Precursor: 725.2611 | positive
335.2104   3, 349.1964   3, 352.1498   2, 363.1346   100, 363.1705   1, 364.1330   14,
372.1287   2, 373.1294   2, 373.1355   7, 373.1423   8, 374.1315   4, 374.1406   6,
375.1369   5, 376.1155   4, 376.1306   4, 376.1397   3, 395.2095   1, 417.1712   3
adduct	[2M+H]+
formula	C21H18N2O4
fragments	363.1346 C21H19N2O4+
rdbe	14
instrument	Bruker timsTOF Pro 2
collision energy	20 eV
ccs	255.8
